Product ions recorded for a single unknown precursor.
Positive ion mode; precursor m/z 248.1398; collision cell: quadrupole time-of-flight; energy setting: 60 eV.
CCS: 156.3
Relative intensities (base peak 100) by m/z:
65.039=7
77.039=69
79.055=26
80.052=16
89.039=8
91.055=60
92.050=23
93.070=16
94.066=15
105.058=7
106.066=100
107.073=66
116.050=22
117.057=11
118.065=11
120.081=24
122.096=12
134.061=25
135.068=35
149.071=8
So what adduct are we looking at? [M+H]+. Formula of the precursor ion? C13H18N3O2+. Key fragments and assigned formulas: 107.073 C7H9N+, 106.066 C7H8N+, 91.055 C7H7+. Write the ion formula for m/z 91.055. C7H7+. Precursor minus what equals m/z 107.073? C6H9N2O2. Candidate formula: C13H17N3O2. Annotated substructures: methoxy, urea, pyridine, alkyne. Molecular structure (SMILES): C(NC(=O)NCC#C)c1c(C)cc(C)nc1OC. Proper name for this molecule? 1-[(2-methoxy-4,6-dimethylpyridin-3-yl)methyl]-3-(prop-2-yn-1-yl)urea.
